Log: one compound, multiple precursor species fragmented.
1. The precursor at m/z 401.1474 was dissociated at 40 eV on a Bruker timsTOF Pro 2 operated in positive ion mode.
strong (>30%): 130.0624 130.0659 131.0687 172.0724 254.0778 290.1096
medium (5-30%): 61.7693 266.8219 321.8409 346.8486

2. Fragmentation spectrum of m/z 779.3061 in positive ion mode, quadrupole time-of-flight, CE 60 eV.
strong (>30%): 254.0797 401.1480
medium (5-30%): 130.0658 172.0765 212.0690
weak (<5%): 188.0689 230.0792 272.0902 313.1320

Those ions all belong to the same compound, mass 378.1582 from 401.1474 as [M+Na]+, 378.1584 from 779.3061 as [2M+Na]+.
Formula: C22H22N2O4
Give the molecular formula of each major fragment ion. from the [M+Na]+ precursor, 254.0778 C13H13NNaO3+, 172.0724 C9H11NNaO+, 130.0659 C9H8N+
What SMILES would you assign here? CC(=O)N1C=Cc2ccccc2C1CC(=O)NC(Cc1ccccc1)C(=O)O
